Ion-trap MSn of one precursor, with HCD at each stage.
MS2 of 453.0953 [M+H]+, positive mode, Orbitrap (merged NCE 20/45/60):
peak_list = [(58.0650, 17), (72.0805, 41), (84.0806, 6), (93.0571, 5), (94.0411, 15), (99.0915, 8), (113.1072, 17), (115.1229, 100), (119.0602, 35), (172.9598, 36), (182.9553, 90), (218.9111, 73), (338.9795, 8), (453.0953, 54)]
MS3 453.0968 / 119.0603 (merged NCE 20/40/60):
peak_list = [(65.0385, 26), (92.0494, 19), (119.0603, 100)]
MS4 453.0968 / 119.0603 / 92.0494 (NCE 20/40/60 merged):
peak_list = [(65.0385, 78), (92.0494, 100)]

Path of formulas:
C19H26BrN4O2S+, minus C12H19BrN2O2S gives C7H7N2+, minus CHN gives C6H6N+
From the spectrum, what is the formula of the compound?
C19H25BrN4O2S
Compound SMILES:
CCN1CCN(C(CNS(=O)(=O)c2ccc(Br)cc2)c2cccnc2)CC1
